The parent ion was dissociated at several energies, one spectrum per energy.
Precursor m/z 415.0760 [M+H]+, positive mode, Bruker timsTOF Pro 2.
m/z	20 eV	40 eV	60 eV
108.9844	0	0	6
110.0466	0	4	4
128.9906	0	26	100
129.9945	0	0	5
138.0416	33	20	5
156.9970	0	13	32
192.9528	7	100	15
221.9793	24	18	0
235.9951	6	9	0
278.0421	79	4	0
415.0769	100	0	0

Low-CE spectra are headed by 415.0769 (C15H17ClFN6O3S+); high-CE spectra are headed by 128.9906 (C6H3ClF+).
1. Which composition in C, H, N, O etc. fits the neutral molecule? C15H16ClFN6O3S
2. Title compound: 3-chloro-4-fluoro-N-{3-methyl-1-[3-(4H-1,2,4-triazol-3-yl)-1,2,4-oxadiazol-5-yl]butyl}benzene-1-sulfonamide
3. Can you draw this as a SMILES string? CC(C)CC(NS(=O)(=O)c1ccc(F)c(Cl)c1)c1nc(-c2nnc[nH]2)no1
